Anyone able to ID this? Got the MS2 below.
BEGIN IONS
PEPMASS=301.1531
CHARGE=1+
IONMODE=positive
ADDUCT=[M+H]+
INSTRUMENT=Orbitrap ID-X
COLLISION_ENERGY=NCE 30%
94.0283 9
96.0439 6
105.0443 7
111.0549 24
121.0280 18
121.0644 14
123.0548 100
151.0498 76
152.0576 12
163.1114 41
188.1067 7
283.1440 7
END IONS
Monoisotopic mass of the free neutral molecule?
300.1474
m/z 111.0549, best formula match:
C5H7N2O+
State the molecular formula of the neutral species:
C17H20N2O3
Count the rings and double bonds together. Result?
9
Which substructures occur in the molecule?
amide; benzene ring; furan
What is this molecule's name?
2-(4-butylphenoxy)-N'-(2-furylmethylene)acetohydrazide
Give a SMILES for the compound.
CCCCc1ccc(OCC(=O)NN=Cc2ccco2)cc1
